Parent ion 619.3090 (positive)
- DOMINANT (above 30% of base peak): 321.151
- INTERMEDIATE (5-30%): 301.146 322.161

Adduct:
[2M+Na]+
How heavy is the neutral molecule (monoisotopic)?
298.1605
What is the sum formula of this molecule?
C14H20F2N4O
RDBE:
6
MS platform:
Bruker timsTOF Pro 2
Energy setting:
20/40/60 eV combined
Collision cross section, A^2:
244.2
